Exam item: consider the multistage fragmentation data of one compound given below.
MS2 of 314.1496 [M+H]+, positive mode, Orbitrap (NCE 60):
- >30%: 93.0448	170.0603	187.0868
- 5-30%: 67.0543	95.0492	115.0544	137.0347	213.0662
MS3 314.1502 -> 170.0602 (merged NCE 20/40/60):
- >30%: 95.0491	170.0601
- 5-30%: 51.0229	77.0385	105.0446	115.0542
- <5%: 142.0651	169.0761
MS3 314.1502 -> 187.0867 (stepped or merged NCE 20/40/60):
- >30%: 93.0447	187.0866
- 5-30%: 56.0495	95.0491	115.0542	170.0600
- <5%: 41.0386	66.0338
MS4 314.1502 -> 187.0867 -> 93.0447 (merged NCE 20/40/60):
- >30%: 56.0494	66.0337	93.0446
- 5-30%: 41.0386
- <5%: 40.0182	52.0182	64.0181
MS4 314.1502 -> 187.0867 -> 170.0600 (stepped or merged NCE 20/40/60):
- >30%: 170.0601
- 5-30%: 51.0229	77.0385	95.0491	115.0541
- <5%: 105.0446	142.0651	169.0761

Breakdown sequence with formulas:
C17H20N3O3+ -(C6H12N2O2)-> C11H8NO+
C17H20N3O3+ -(C6H9NO2)-> C11H11N2O+ -(C6H6O)-> C5H5N2+
C17H20N3O3+ -(C6H9NO2)-> C11H11N2O+ -(H3N)-> C11H8NO+
formula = C17H19N3O3
name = 1-(6-phenoxypyridin-2-yl)-3-{[(1r,3r)-3-hydroxycyclobutyl]methyl}urea
smiles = O=C(NCC1CC(O)C1)Nc1cccc(Oc2ccccc2)n1
